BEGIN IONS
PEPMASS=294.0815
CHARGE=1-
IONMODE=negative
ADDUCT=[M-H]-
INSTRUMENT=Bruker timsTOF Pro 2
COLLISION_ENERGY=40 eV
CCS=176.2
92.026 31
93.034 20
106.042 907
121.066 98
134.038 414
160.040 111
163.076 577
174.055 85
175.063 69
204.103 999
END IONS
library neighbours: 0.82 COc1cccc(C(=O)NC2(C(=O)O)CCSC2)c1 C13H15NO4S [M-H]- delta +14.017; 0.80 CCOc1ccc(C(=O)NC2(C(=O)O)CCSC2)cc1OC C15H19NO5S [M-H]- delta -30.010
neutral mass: 295.0878
formula: C14H17NO4S
fragments: 204.103 C12H14NO2-; 175.063 C10H9NO2-; 174.055 C10H8NO2-; 160.040 C9H6NO2-; 134.038 C8H6O2-; 121.066 C8H9O-; 106.042 C7H6O-; 92.026 C6H4O-
smiles: CCOc1ccc(C(=O)NC2(C(=O)O)CCSC2)cc1
